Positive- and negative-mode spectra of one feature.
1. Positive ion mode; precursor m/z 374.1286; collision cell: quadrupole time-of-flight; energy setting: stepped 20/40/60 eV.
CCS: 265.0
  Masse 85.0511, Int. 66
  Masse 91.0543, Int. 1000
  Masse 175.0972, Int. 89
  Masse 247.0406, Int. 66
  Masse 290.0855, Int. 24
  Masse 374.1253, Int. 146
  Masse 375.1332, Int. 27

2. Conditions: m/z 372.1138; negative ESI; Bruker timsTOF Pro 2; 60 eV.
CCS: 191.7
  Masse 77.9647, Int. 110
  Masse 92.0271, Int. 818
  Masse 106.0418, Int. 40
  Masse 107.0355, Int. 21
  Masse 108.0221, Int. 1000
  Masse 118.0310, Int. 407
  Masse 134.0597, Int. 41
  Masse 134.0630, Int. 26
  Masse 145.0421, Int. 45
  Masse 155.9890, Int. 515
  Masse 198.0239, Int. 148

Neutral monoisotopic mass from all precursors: 373.1213 from 374.1286 as [M+H]+; 373.1211 from 372.1138 as [M-H]-.
Q: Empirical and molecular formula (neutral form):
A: C17H19N5O3S
Q: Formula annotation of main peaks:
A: from the [M+H]+ precursor, 91.0543 C7H7+, 85.0511 C2H5N4+
Q: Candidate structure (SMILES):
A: c1(S(=O)(=O)NC(C)c2nnnn2C)ccc(OCc2ccccc2)cc1
